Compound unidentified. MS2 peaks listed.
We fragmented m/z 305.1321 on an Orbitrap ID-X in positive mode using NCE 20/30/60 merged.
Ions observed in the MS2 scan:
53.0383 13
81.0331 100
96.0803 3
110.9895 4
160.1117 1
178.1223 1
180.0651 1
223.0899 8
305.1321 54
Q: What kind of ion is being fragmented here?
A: [M+H]+
Q: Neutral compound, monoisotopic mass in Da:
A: 304.1245
Q: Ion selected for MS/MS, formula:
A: C16H21N2O2S+
Q: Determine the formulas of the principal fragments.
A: 223.0899 C11H15N2OS+; 110.9895 C5H3OS+; 81.0331 C5H5O+; 53.0383 C4H5+
Q: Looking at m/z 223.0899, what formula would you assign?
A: C11H15N2OS+
Q: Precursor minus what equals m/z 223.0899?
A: C5H6O
Q: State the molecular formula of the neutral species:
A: C16H20N2O2S
Q: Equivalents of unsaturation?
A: 8
Q: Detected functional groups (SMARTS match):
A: amide; tertiary amine; piperidine; furan; thiophene
Q: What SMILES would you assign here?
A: c1ccc(C(=O)NCC2CCN(Cc3ccco3)CC2)s1
